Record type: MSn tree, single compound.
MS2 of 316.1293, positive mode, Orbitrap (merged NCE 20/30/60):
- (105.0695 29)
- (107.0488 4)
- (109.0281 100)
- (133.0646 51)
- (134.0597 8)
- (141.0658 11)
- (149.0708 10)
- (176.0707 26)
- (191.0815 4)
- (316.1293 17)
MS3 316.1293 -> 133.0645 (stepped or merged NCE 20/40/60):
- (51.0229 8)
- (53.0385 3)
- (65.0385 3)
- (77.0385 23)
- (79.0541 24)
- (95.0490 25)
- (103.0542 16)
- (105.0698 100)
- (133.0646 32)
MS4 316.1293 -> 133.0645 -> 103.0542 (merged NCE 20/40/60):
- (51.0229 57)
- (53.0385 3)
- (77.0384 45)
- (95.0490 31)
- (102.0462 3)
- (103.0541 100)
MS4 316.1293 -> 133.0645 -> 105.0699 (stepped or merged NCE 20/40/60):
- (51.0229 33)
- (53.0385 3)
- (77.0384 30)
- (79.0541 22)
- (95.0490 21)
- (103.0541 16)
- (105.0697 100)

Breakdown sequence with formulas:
C16H18N3O4+ -(C7H9N3O3)-> C9H9O+ -(CH2O)-> C8H7+
C16H18N3O4+ -(C7H9N3O3)-> C9H9O+ -(CO)-> C8H9+
Adduct	[M+H]+
Formula	C16H17N3O4
Smiles	CC(=NNC(=O)c1ccoc1C)c1ccccc1OCC(N)=O
